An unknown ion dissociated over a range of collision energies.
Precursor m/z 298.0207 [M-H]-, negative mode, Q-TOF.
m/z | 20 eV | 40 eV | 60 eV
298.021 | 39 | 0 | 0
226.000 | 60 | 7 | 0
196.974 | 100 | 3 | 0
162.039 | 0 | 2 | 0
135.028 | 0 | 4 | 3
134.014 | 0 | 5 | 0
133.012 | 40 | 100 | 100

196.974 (C8H5O2S2-) is most intense at low collision energy but is overtaken by 133.012 (C8H5S-) at high collision energy.
Fragments: 226.000 C9H8NO2S2-; 196.974 C8H5O2S2-; 133.012 C8H5S-
Formula: C12H13NO4S2
Smiles: c12ccccc1c(S(=O)(=O)N(C)C(C)C(=O)O)cs2
